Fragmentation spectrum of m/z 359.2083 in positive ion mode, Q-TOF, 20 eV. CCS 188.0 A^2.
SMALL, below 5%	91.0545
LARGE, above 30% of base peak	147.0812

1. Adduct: [M+H]+
2. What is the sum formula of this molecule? C19H26N4O3
3. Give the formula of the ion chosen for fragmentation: C19H27N4O3+
4. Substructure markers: 91.0545 = benzyl/tropylium
5. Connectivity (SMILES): CCn1c(C2CC(OC)CN2CC=Cc2ccccc2OC)n[nH]c1=O
